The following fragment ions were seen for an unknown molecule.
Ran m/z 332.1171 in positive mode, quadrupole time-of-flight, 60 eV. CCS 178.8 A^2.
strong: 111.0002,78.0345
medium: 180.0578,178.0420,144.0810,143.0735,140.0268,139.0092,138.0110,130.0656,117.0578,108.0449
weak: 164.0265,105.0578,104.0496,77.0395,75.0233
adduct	[M+H]+
neutral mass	331.1088
precursor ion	C17H19ClN3O2+
fragments	180.0578 C10H11ClN+, 143.0735 C10H9N+, 140.0268 C7H7ClN+, 138.0110 C7H5ClN+, 117.0578 C8H7N+, 111.0002 C6H4Cl+, 108.0449 C6H6NO+, 78.0345 C5H4N+
formula	C17H18ClN3O2
rdbe	10
groups	amide, methoxy, aniline nitrogen, benzene ring, pyridine, pyrrolidine, aryl chloride
smiles	COc1cccnc1C(=O)NC1CCN(c2ccc(Cl)cc2)C1
name	N-[1-(4-chlorophenyl)pyrrolidin-3-yl]-3-methoxypyridine-2-carboxamide
